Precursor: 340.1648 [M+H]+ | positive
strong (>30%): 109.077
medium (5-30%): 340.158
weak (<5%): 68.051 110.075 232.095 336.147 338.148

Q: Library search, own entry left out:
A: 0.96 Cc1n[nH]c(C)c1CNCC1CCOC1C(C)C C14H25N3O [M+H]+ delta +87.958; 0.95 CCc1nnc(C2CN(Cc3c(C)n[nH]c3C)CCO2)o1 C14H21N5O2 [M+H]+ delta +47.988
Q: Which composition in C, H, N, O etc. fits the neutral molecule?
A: C17H20F3N3O
Q: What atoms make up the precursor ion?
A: C17H21F3N3O+
Q: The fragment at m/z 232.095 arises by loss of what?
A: C6H8N2
Q: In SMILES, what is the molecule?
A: Cc1n[nH]c(C)c1CN1CCOC(c2ccccc2C(F)(F)F)C1
Q: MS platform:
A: Bruker timsTOF Pro 2
Q: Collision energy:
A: 20 eV
Q: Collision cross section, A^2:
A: 258.2
